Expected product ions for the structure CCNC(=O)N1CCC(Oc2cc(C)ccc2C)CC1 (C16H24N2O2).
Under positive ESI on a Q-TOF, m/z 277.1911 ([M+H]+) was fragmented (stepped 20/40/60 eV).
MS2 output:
# Large, over 30%
84.0810 [C5H10N+] 232.1338 [C14H18NO2+]
# Medium, 5 to 30%
77.0388 [C6H5+] 105.0706 [C8H9+] 110.0607 [C6H8NO+] 135.0812 [C9H11O+] 155.1189 [C8H15N2O+] 206.1545 [C13H20NO+] 277.1898 [C16H25N2O2+]
# Small, up to 5%
67.0546 [C5H7+] 79.0543 [C6H7+] 204.1022 [C12H14NO2+]
CCS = 173.8
